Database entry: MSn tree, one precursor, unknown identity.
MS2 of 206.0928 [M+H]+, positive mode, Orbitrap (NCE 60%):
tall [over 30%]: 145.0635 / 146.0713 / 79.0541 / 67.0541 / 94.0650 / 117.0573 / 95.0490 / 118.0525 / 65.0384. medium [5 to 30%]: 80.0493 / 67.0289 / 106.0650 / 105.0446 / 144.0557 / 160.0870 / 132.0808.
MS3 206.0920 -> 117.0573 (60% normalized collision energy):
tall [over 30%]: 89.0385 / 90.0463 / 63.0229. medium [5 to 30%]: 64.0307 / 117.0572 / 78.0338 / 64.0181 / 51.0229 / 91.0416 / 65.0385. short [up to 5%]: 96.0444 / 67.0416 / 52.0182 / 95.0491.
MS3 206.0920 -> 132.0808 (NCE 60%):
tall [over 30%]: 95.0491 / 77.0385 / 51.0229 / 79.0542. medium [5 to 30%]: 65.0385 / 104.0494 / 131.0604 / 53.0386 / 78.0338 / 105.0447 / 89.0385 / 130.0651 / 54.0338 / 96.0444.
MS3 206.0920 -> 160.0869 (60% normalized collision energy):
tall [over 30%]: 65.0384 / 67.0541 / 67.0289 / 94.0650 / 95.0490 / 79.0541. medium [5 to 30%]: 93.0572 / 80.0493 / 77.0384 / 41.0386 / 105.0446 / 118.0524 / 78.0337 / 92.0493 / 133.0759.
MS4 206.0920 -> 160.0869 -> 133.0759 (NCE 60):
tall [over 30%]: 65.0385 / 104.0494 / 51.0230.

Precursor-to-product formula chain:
C10H12N3O2+ -(CH2O2)-> C9H10N3+ -(CHN)-> C8H9N2+
- Identify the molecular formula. C10H11N3O2
- Structure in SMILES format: CC(C)c1ccnc2cc(C(=O)O)nn12
